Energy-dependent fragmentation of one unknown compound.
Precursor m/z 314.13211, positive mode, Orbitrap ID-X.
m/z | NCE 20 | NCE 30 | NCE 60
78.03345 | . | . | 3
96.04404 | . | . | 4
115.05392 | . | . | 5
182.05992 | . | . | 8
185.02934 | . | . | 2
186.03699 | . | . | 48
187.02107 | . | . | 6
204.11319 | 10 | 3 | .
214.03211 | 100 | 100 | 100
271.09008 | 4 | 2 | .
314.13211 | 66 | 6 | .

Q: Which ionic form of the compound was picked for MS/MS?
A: [M+H]+
Q: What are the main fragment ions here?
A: 214.03211 C12H8NOS+; 186.03699 C11H8NS+
Q: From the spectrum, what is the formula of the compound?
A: C17H19N3OS
Q: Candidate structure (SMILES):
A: c1ccnc(Sc2ccccc2)c1C(=O)N1CCN(C)CC1
